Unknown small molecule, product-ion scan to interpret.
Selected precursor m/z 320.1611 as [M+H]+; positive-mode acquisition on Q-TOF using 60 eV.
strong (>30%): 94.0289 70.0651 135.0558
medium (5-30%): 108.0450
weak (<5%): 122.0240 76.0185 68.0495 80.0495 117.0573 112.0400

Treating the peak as [M+H]+ leaves a neutral of 320.1611 - 1.0073 = 319.1538 Da.
Searched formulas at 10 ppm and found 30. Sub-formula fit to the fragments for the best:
C9H21N9O2S -0.2 ppm, 100%
C16H21N3O4 +1.9 ppm, 100%
C10H22N7O3P +5.2 ppm, 100%
C16H22ClN5 -8.0 ppm, 100%
Both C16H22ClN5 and C16H21N3O4 rationalize the MS/MS pattern to the same extent, and the correct formula is C16H21N3O4 (+1.9 ppm, RDBE 8).
Key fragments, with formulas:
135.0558 C7H7N2O+, loss of C9H15NO3
122.0240 C6H4NO2+, loss of C10H18N2O2
108.0450 C6H6NO+, loss of C10H16N2O3
94.0289 C5H4NO+, loss of C11H18N2O3
76.0185 C5H2N+, loss of C11H20N2O4
70.0651 C4H8N+, loss of C12H14N2O4; pyrrolinium (proline/pyrrolidine immonium)
68.0495 C4H6N+, loss of C12H16N2O4
Taken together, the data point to 4-{[1-(1-hydroxycyclobutanecarbonyl)pyrrolidin-3-yl]oxy}-N-methylpyridine-2-carboxamide (C16H21N3O4; CNC(=O)c1cc(OC2CCN(C(=O)C3(O)CCC3)C2)ccn1).
